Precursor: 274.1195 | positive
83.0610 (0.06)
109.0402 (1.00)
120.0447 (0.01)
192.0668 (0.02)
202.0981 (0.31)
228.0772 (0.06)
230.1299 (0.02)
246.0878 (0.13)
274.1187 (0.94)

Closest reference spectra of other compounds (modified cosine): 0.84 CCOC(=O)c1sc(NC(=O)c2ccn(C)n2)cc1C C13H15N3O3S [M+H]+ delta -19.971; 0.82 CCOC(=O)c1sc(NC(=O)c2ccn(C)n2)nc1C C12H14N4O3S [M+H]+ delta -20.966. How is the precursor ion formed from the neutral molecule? [M+H]+. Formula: C14H15N3O3. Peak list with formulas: 246.0878 C12H12N3O3+; 228.0772 C12H10N3O2+; 202.0981 C11H12N3O+; 109.0402 C5H5N2O+; 83.0610 C4H7N2+. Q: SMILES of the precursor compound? CCOC(=O)c1ccc(NC(=O)c2cnn(C)c2)cc1. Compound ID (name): ethyl 4-(1-methyl-1H-pyrazole-4-amido)benzoate. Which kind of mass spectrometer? Bruker timsTOF Pro 2. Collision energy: 20 eV.
